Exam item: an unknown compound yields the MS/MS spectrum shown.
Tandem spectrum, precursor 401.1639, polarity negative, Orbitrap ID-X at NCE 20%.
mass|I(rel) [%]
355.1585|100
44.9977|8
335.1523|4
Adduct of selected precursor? [M+HCOO]-. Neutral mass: 356.1660. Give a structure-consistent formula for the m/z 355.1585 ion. C16H21F2N4O3-. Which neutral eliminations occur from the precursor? CH2O2 (formic acid from the adduct) to 355.1585. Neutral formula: C16H22F2N4O3. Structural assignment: N(C(=O)C1CCC(F)(F)CC1)c1ccn(CC(=O)N2CCOCC2)n1. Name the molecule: 4,4-difluoro-N-{1-[2-(morpholin-4-yl)-2-oxoethyl]-1H-pyrazol-3-yl}cyclohexane-1-carboxamide.
